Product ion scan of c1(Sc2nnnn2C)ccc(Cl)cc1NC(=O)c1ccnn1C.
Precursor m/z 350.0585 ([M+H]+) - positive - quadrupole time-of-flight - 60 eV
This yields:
mz[81.0454] = 0.12 "C4H5N2+";
mz[109.0403] = 1.00 "C5H5N2O+";
mz[111.9955] = 0.06;
mz[120.9986] = 0.15 "C6H3NS+";
mz[139.9904] = 0.10;
mz[141.9638] = 0.04 "C6H3ClS+";
mz[142.9724] = 0.03 "C6H4ClS+";
mz[148.0225] = 0.03;
mz[148.9935] = 0.27;
mz[151.0186] = 0.03;
mz[155.9674] = 0.13 "C6H3ClNS+";
mz[169.9833] = 0.06 "C7H5ClNS+";
mz[173.0174] = 0.02;
mz[181.9832] = 0.09;
mz[182.9909] = 0.10;
mz[183.9621] = 0.08 "C7H3ClNOS+";
mz[193.9826] = 0.03;
mz[196.0001] = 0.05;
mz[196.9941] = 0.02;
mz[208.9948] = 0.05
CCS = 179.1
